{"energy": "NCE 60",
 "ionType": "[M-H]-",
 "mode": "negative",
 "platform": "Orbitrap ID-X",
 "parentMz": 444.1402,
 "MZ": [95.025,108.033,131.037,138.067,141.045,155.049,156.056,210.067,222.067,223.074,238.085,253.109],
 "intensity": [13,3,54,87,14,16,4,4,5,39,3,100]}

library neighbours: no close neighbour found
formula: C20H18F3N7O2
fragments: 253.109 C14H13N4O-, 222.067 C13H8N3O-, 141.045 C9H5N2-, 138.067 C6H8N3O-, 95.025 C4H3N2O-
smiles: CNCc1cc(Oc2ccc3c(ccn3C(=O)Nc3cc(C(F)(F)F)n(C)n3)c2)ncn1
name: Acrizanib
